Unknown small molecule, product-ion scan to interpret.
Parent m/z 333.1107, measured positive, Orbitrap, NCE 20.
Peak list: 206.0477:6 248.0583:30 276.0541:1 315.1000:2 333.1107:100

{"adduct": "[M+H]+", "formula": "C16H17ClN4O2", "smiles": "O=C(NC1CC1)C1CN(c2cnc3cc(Cl)ccc3n2)CCO1"}
